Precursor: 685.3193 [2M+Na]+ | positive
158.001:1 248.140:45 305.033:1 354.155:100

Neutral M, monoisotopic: 331.1644
Based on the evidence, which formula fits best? C16H21N5O3
Groups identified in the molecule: amide; methoxy; tertiary amine; pyridine; piperidine
What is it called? 2-methoxy-N-{1-[(5-methyl-1,2,4-oxadiazol-3-yl)methyl]piperidin-3-yl}pyridine-3-carboxamide
Give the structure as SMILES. n1c(CN2CCCC(NC(=O)c3cccnc3OC)C2)noc1C
Instrument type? Bruker timsTOF Pro 2
Energy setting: 20 eV
CCS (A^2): 252.1
